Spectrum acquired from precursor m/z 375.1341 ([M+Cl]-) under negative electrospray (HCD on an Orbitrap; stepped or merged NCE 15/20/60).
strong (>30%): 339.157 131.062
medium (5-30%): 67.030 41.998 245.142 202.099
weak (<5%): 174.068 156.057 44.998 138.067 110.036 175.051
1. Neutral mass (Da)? 340.1648
2. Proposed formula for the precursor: C17H20ClN6O2-
3. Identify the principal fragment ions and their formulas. 339.157 C17H19N6O2-; 245.142 C13H17N4O-; 131.062 C8H7N2-; 67.030 C3H3N2-; 41.998 CNO-
4. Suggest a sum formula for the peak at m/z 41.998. CNO-
5. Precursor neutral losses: ClH (hydrogen chloride) to 339.157
6. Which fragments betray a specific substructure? 41.998 = cyanate
7. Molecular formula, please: C17H20N6O2
8. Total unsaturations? 11
9. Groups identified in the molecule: amide; benzene ring; pyrazole
10. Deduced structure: CCN(CCNC(=O)c1ccn[nH]1)C(=O)c1cc(C)cc2cn[nH]c12
